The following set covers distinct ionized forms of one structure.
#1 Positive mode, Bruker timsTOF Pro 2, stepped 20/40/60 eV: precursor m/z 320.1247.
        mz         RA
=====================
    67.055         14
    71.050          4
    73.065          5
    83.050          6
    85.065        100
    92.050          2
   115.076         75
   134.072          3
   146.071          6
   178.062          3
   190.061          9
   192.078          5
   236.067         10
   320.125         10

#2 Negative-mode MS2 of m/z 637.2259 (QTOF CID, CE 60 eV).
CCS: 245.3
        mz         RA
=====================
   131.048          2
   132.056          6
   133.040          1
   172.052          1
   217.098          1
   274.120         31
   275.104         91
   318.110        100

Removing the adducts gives 319.1174 from 320.1247 as [M+H]+, 319.1166 from 637.2259 as [2M-H]-.
Q: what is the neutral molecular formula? C15H17N3O5
What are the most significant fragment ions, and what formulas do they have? from the [2M-H]- precursor, 318.110 C15H16N3O5-, 275.104 C14H15N2O4-, 274.120 C14H16N3O3-, 132.056 C7H6N3-
Give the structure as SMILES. O=C(COCC1CCCO1)Nc1cccc(-c2noc(=O)[nH]2)c1
